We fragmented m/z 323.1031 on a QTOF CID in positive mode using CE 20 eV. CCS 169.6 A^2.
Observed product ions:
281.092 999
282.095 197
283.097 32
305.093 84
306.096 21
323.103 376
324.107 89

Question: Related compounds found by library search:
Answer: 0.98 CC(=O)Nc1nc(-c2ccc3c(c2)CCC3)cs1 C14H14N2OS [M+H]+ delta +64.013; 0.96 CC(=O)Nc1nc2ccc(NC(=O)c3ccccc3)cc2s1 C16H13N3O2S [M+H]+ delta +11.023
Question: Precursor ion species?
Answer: [M+H]+
Question: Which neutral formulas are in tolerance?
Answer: C18H14N2O4 (+1.4 ppm), C12H15N6O3P (+4.7 ppm), C11H19N2O7P (+8.8 ppm); 71 CHNOPSFCl formulas within 10 ppm
Question: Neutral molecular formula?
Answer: C18H14N2O4
Question: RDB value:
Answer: 13
Question: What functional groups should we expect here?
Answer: amide, benzene ring
Question: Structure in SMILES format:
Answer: CC(=O)Nc1ccc(NC(=O)c2cc(=O)c3ccccc3o2)cc1
